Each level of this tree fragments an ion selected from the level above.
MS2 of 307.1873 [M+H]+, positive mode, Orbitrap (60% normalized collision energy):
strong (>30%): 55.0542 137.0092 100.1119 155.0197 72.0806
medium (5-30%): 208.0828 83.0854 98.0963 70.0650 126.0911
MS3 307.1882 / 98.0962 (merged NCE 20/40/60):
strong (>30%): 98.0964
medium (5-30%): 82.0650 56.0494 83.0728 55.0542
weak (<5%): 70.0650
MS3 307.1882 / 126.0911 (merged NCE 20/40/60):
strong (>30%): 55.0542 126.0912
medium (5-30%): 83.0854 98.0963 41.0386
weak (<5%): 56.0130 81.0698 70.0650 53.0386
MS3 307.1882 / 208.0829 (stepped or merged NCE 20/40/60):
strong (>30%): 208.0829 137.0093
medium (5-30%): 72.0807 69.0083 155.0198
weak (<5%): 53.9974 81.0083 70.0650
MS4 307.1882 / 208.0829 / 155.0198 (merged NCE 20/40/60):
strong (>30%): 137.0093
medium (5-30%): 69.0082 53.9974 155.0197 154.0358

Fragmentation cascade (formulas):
C14H23N6O2+, minus C8H11N5O2 gives C6H12N+
C14H23N6O2+, minus C7H11N5O gives C7H12NO+
C14H23N6O2+, minus C6H13N gives C8H10N5O2+
FORMULA	C14H22N6O2
NAME	N-[4-(pyrrolidine-1-carbonyl)-1H-1,2,3-triazol-5-yl]azepane-1-carboxamide
SMILES	O=C(Nc1n[nH]nc1C(=O)N1CCCC1)N1CCCCCC1
